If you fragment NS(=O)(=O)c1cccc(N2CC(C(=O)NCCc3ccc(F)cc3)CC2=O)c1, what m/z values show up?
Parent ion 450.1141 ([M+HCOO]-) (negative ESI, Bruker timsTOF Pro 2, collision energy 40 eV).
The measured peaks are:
# Major (30-100%)
183.024 [C7H7N2O2S-]
# Moderate (5-30%)
98.025 [C4H4NO2-] / 220.078 [C12H11FNO2-]
# Minor (0-5%)
119.062 [C7H7N2-]
